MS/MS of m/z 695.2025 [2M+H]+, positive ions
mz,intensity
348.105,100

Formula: C15H16F3NO5
Fragments: 348.105 C15H17F3NO5+
Instrument: Bruker timsTOF Pro 2
Collision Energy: 20 eV
Ccs: 240.5
